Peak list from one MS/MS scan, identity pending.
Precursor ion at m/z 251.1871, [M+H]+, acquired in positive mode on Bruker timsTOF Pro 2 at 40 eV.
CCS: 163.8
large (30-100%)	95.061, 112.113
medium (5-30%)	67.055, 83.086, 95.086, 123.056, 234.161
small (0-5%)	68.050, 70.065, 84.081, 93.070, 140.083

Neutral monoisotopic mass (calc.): 250.1794. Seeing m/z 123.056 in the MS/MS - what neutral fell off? C7H16N2. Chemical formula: C13H22N4O. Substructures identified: amide; primary amine; piperidine; pyrazole. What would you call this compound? 1-[2-(aminomethyl)-3-methylpiperidin-1-yl]-2-(1-methyl-1H-pyrazol-4-yl)ethan-1-one. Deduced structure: CC1CCCN(C(=O)Cc2cnn(C)c2)C1CN.
